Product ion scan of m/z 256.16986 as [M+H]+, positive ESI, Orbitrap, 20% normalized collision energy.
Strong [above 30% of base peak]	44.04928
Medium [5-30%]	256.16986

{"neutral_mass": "255.1623", "formula": "C17H21NO", "precursor_ion": "C17H22NO+"}
